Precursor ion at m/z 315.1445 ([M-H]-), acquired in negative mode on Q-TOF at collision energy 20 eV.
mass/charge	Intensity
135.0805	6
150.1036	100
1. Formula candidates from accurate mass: C14H19F3N4O (+2.2 ppm), C12H25FO8 (-5.0 ppm), C11H20N6O5 (+7.1 ppm); 38 CHNOPSFCl formulas within 10 ppm
2. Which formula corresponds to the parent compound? C14H19F3N4O
3. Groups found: urea, pyridine, trifluoromethyl
4. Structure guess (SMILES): Cc1ccc(NC(=O)NC2(C(F)(F)F)CCC2)c(N(C)C)n1
5. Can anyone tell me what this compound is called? 1-[2-(dimethylamino)-6-methylpyridin-3-yl]-3-[1-(trifluoromethyl)cyclobutyl]urea
